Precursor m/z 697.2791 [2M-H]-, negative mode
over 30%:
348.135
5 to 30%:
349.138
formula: C20H19N3O3
fragments: 348.135 C20H18N3O3-
instrument: Bruker timsTOF Pro 2
collision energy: 20 eV
ccs: 257.9
